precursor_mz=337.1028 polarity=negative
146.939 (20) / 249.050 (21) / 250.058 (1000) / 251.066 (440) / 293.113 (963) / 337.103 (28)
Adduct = [M-H]-
Formula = C19H18N2O2S
Name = 2-[(4,5-diphenyl-1H-imidazol-2-yl)sulfanyl]butanoic acid
Smiles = CCC(Sc1nc(-c2ccccc2)c(-c2ccccc2)[nH]1)C(=O)O
Instrument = Orbitrap ID-X
Collision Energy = NCE 30
